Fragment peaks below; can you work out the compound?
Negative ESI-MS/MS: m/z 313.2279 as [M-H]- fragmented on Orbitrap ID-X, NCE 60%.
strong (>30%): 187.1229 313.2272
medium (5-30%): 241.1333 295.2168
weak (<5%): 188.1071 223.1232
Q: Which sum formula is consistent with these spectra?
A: C20H30N2O
Q: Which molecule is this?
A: N-{1H,2H,3H,5H,6H,7H,8H-CYCLOPENTA[B]QUINOLIN-9-YL}-2-PROPYLPENTANAMIDE
Q: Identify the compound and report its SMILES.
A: CCCC(CCC)C(=O)Nc1c2c(nc3c1CCC3)CCCC2
